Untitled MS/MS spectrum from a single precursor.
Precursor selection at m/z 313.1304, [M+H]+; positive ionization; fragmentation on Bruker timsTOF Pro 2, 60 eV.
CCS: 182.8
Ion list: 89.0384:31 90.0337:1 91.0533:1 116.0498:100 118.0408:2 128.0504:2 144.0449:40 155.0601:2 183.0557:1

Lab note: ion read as [M+H]+, so M = 313.1304 - 1.0073 = 312.1231 Da.
Elemental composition C16H16N4O3 (+2.8 ppm, RDBE 11), picked from 41 formulas within 10 ppm.
Proposed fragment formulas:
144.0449 C9H6NO+, loss of C7H11N3O2
116.0498 C8H6N+, loss of C8H11N3O3
89.0384 C7H5+, loss of C9H12N4O3
Annotation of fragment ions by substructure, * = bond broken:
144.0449 *C(=O)c1cccc(CC#N)c1
116.0498 *c1cccc(CC#N)c1
89.0384 *Cc1cccc(*)c1
Match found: C16H16N4O3 / CC(C)(C(=O)O)n1cc(NC(=O)c2cccc(CC#N)c2)cn1
